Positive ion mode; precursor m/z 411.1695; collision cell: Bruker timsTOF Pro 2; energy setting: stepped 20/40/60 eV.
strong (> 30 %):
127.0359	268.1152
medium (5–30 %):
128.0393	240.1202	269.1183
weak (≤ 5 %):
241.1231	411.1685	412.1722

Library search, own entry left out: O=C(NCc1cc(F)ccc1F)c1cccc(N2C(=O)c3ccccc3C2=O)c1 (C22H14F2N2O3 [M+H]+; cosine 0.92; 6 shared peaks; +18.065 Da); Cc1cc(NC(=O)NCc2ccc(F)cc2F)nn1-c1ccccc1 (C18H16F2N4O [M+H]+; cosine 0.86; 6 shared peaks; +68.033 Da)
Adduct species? [M+H]+
Top-ranked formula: C21H22F4N2O2
Note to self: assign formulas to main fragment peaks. 268.1152 C14H16F2NO2+, 127.0359 C7H5F2+
Elucidated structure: CC(C)(CCC(=O)NCc1ccc(F)cc1F)C(=O)NCc1ccc(F)cc1F
Which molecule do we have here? N,N'-bis[(2,4-difluorophenyl)methyl]-2,2-dimethylpentanediamide
